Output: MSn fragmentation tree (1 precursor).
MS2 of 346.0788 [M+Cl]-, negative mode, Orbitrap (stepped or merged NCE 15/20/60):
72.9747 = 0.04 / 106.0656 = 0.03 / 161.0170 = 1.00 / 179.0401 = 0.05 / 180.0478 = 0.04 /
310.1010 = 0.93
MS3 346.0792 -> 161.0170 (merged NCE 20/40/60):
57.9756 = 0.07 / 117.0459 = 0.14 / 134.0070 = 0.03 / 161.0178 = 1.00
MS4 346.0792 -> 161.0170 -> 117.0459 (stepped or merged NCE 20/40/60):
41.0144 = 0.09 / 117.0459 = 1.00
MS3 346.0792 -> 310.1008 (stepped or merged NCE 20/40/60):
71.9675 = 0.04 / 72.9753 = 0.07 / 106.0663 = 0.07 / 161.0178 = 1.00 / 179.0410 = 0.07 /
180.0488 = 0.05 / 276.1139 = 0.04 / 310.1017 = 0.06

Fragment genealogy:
C17H17ClN3OS- -(ClH)-> C17H16N3OS-
Question: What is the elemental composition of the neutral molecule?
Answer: C17H17N3OS
Question: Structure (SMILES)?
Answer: c12ccccc1nc(CSCC(=O)Nc1ccc(C)cc1)[nH]2
